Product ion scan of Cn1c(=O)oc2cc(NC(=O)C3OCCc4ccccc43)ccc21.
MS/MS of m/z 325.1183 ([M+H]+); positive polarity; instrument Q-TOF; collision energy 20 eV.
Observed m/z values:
133.065 (999, C9H9O+), 279.113 (150, C17H15N2O2+), 307.108 (113, C18H15N2O3+), 325.119 (52, C18H17N2O4+), 203.046 (39, C10H7N2O3+), 105.071 (32, C8H9+)
